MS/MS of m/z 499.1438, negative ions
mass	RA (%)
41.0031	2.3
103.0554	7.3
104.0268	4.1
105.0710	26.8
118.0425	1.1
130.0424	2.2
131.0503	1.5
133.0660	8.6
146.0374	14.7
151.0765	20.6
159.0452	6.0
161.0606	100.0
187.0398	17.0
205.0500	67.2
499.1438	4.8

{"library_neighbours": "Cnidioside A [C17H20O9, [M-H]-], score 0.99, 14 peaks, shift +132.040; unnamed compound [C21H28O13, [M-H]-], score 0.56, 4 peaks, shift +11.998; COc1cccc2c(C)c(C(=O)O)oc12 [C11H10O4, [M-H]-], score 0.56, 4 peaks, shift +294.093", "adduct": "[M-H]-", "neutral_mass": "500.1530", "formula": "C22H28O13", "fragments": "205.0500 C11H9O4-, 187.0398 C11H7O3-, 161.0606 C10H9O2-, 159.0452 C10H7O2-, 146.0374 C9H6O2-, 133.0660 C9H9O-, 105.0710 C8H9-, 103.0554 C8H7-", "class": "Carbohydrates and carbohydrate conjugates", "groups": "carboxylic acid; alcohol; glycoside; benzene ring; furan", "smiles": "OC1C(COC2OCC(O)(CO)C2O)OC(Oc2cc3occc3cc2CCC(=O)O)C(O)C1O", "instrument": "Orbitrap ID-X, MSn scans merged into one pseudo-MS2", "collision_energy": "stepped or merged NCE 20/30/40/60"}
